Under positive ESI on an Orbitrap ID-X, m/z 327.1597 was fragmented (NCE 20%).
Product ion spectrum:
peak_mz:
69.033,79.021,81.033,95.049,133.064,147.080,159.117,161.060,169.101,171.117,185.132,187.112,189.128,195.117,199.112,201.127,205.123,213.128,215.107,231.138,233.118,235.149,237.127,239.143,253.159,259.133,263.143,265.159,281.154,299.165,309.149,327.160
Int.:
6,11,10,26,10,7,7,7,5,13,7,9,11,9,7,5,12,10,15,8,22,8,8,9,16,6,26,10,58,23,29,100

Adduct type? [M+H-2H2O]+
Exact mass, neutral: 362.1729
Propose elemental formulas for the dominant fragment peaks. 309.149 C20H21O3+; 281.154 C19H21O2+; 95.049 C6H7O+
What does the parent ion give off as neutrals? H2O (water) to 309.149; CH2O2 (formic acid (or H2O + CO)) to 281.154
Chemical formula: C20H26O6
Class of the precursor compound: Lipids and lipid-like molecules > Prenol lipids > Terpene lactones
List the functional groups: lactone; alcohol; furan
SMILES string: CC1CC(O)C2(CO)C(CO)=CCCC2C12CC(c1ccoc1)OC2=O
